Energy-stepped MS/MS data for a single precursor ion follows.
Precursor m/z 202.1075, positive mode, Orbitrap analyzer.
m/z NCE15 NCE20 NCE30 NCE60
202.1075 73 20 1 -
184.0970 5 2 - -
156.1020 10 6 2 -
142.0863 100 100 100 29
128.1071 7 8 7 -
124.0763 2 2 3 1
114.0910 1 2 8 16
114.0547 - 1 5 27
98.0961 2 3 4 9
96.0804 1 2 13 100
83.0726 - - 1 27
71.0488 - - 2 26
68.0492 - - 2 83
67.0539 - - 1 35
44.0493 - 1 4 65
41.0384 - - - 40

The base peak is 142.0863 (C7H12NO2+) when the collision energy is low and 96.0804 (C6H10N+) when it is high.
adduct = [M+H]+
fragments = 142.0863 C7H12NO2+; 114.0910 C6H12NO+; 114.0547 C5H8NO2+; 96.0804 C6H10N+; 83.0726 C5H9N+; 71.0488 C4H7O+; 68.0492 C4H6N+; 67.0539 C5H7+
formula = C9H15NO4
smiles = COC1CCCCN(CC(=O)O)C1=O
name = 2-(3-methoxy-2-oxoazepan-1-yl)acetic acid
